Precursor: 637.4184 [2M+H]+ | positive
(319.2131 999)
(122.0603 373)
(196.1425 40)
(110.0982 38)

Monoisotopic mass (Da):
318.2056
Suggest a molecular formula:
C17H26N4O2
Precursor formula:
C34H53N8O4+
Proposed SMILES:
Cn1c(C)ccc1C(=O)N1CCC(N2CCCC2C(N)=O)CC1
Which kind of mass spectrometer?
Bruker timsTOF Pro 2
Which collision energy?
stepped 20/40/60 eV
Collision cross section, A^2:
248.8
